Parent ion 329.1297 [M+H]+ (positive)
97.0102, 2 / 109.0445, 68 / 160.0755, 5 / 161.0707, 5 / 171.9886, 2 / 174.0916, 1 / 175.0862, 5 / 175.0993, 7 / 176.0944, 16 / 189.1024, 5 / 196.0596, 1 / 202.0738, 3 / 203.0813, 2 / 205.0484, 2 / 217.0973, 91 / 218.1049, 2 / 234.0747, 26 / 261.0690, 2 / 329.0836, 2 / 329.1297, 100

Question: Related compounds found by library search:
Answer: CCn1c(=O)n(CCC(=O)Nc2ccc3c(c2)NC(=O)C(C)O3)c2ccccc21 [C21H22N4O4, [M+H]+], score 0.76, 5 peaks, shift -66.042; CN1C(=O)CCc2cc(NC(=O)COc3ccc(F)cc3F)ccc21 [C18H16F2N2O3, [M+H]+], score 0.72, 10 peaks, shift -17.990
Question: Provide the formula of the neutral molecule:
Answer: C18H17FN2O3
Question: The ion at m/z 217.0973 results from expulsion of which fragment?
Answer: C6H5FO
Question: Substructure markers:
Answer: 109.0445 = fluorobenzyl
Question: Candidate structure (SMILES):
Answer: CN1C(=O)CCc2cc(NC(=O)COc3ccc(F)cc3)ccc21
Question: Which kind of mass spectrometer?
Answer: Orbitrap ID-X
Question: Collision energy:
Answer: NCE 20/45/60 merged
